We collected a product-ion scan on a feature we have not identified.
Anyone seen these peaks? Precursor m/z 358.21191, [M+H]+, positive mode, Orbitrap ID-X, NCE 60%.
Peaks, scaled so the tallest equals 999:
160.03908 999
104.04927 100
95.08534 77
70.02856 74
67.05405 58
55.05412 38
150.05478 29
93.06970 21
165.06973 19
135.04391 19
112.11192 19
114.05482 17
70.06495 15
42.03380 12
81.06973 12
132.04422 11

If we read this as [M+H]+, the neutral should be 358.21191 - 1.0073 = 357.2046 Da.
Candidate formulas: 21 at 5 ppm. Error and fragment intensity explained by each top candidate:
C15H28ClN7O +0.7 ppm, 97%
C20H27N3O3 -1.7 ppm, 100%
C13H27N9OS -3.6 ppm, 98%
Flag: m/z 114.05482 has no C13H27N9OS-derived formula; C20H27N3O3 gives C5H8NO2+.
Of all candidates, C20H27N3O3 explains the product ions best (-1.7 ppm, RDBE 9).
Fragment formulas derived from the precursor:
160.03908 C9H6NO2+, loss of C11H22N2O
104.04927 C7H6N+, loss of C13H22N2O3
95.08534 C7H11+, loss of C13H17N3O3
70.02856 C3H4NO+, loss of C17H24N2O2
67.05405 C5H7+, loss of C15H21N3O3
The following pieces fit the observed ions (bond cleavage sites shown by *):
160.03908 *C(=O)Nc1ccc(C(*)=O)cc1C
104.04927 *Nc1ccc(*)cc1C
95.08534 *CCC(C*)C1CC1
Final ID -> Cc1cc(C(=O)N2CCOCC2)ccc1NC(=O)N1CCC(C2CC2)C1 | C20H27N3O3
